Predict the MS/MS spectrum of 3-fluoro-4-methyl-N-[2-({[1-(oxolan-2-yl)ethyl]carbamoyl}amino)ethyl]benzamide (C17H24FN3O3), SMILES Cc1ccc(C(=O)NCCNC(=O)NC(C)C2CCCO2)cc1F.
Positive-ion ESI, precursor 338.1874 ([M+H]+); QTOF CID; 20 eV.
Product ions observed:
dominant, over 30%: m/z 197.109 [C10H14FN2O+]	193.044	180.083 [C10H11FNO+]	116.108 [C6H14NO+]
intermediate, 5 to 30%: m/z 338.188 [C17H25FN3O3+]	223.089 [C11H12FN2O2+]	221.039	137.040 [C8H6FO+]	106.029 [C6H4NO+]	99.081 [C6H11O+]
